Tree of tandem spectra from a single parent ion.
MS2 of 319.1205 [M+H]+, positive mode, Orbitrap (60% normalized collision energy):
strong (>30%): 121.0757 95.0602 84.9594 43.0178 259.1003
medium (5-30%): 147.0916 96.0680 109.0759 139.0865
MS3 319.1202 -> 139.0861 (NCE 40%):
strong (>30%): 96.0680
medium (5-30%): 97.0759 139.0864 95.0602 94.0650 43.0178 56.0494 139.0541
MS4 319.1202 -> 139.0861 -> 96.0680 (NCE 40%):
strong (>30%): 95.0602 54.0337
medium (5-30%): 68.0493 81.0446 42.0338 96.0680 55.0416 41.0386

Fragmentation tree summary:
C17H20ClN2O2+ -(C10H9ClO)-> C7H11N2O+ -(C2H3O)-> C5H8N2+
Q: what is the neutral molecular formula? C17H19ClN2O2
Which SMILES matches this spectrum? CC(=O)C1C(c2ccc(Cl)cc2)c2c(n[nH]c2C)CC1(C)O
